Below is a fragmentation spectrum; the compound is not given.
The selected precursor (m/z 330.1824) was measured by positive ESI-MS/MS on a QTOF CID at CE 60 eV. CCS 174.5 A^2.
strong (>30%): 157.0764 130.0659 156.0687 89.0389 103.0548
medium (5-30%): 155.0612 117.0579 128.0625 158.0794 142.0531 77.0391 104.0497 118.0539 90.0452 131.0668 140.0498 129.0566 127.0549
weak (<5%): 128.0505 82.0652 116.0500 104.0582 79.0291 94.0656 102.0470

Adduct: [M+H]+
Formula: C18H23N3O3
Smiles: C(=O)(OC)C(O)C1CCN(Cc2cccc(-n3cccn3)c2)CC1
